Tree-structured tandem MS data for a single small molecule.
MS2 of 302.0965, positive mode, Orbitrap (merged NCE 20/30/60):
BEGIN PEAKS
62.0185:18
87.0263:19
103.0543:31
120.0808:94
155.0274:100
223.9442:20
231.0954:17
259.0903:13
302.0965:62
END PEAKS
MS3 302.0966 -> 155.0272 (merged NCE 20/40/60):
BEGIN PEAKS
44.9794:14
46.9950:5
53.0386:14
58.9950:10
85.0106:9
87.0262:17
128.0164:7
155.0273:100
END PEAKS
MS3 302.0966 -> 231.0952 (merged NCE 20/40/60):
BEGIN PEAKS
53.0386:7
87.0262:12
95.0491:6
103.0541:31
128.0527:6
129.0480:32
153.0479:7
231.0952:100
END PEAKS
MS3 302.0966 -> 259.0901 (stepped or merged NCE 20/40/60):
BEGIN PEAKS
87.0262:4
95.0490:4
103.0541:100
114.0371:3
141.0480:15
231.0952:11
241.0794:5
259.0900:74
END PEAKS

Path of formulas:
C15H16N3O2S+ -(C9H9NO)-> C6H7N2OS+
C15H16N3O2S+ -(C2HNO2)-> C13H15N2S+
C15H16N3O2S+ -(CHNO)-> C14H15N2OS+
ADDUCT: [M+H]+
FORMULA: C15H15N3O2S
SMILES: Cc1nc(N2C(=O)NC(C)(c3ccccc3)C2=O)sc1C
